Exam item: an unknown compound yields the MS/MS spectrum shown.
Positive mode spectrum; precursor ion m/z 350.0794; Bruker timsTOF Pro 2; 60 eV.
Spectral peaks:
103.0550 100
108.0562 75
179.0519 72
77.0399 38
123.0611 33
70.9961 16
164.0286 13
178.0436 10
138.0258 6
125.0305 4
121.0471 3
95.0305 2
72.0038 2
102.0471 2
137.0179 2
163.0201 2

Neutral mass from [M+H]+: 350.0794 - 1.0073 = 349.0721 Da.
Taking C16H16FN3OS2 from the 101 candidates at 10 ppm (+0.7 ppm error, RDBE 10).
Formulas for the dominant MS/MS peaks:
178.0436 C8H8N3S+, loss of C8H9FOS
123.0611 C8H8F+, loss of C8H9N3OS2
Bond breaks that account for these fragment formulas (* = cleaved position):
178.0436 *Cc1csc(-c2cnn(C)c2)n1
123.0611 *C(C)c1ccccc1F
ID: CC(c1ccccc1F)S(=O)Cc1csc(-c2cnn(C)c2)n1  FORMULA: C16H16FN3OS2
